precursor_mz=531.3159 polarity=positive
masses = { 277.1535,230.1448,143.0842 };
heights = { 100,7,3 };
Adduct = [2M+Na]+
Neutral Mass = 254.1630
Formula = C13H22N2O3
Name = (2R)-N-{[1-(methoxymethyl)cyclobutyl]methyl}-6-oxopiperidine-2-carboxamide
Smiles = COCC1(CNC(=O)C2CCCC(=O)N2)CCC1
Instrument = Bruker timsTOF Pro 2
Collision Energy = 60 eV
Ccs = 235.5
